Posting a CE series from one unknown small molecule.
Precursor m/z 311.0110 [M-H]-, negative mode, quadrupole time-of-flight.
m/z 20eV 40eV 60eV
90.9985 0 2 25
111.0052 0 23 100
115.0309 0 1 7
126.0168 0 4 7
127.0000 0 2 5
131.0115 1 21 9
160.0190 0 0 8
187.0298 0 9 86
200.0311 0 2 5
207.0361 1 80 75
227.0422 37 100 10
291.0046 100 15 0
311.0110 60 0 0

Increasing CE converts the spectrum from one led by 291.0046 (C13H5F2N2O2S-) to one led by 111.0052 (C6HF2-).
Fragments	291.0046 C13H5F2N2O2S-; 131.0115 C6H2F3-; 111.0052 C6HF2-; 90.9985 C6F-
Formula	C13H7F3N2O2S
Smiles	N#Cc1cccc(NS(=O)(=O)c2c(F)cc(F)cc2F)c1
